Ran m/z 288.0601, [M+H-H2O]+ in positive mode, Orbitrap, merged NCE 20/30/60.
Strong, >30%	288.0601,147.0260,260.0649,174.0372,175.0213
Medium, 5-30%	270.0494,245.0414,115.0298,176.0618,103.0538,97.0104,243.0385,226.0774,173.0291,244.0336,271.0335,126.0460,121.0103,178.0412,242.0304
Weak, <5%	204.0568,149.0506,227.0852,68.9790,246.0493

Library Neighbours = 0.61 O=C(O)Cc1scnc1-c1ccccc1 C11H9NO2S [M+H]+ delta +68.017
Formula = C14H12FN3O2S
Smiles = OC(CNc1ncc(F)cn1)(c1ccoc1)c1cccs1
Name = 2-[(5-fluoropyrimidin-2-yl)amino]-1-(furan-3-yl)-1-(thiophen-2-yl)ethan-1-ol
